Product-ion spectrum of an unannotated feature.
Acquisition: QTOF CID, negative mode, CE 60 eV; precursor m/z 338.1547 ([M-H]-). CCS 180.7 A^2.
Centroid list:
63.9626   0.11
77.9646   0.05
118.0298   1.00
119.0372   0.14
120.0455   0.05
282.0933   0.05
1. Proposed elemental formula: C16H25N3O3S
2. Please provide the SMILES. COc1ccc(C(NS(=O)(=O)N2CCN(C)CC2)C2CC2)cc1
